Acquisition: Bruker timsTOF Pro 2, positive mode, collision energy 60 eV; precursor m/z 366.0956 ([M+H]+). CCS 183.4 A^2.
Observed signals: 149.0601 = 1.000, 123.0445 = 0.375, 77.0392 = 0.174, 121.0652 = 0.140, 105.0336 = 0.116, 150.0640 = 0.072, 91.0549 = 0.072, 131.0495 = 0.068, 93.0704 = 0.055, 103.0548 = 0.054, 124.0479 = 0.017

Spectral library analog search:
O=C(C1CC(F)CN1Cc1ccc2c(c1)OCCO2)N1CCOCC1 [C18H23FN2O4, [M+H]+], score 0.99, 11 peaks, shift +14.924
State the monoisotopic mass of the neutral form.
365.0868
So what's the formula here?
C16H19N3O3S2
Precursor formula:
C16H20N3O3S2+
Interpreted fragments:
149.0601 C9H9O2+; 123.0445 C7H7O2+; 121.0652 C8H9O+; 105.0336 C7H5O+; 77.0392 C6H5+
Signature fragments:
91.0549 = benzyl/tropylium; 77.0392 = phenyl
What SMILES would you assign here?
CCN(Cc1ccc2c(c1)OCCO2)C(=O)CSc1nnc(C)s1
